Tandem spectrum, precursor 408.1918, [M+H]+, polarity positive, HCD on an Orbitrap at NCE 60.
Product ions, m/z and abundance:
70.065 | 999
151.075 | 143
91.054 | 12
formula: C23H25N3O4
diagnostic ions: 70.065 = pyrrolinium (proline/pyrrolidine immonium)
rdbe: 13
smiles: COc1cc(CC(=O)N2CCCC2c2nc(-c3ccc(C)cc3)no2)cc(OC)c1
name: 2-(3,5-DIMETHOXYPHENYL)-1-{2-[3-(4-METHYLPHENYL)-1,2,4-OXADIAZOL-5-YL]PYRROLIDIN-1-YL}ETHAN-1-ONE
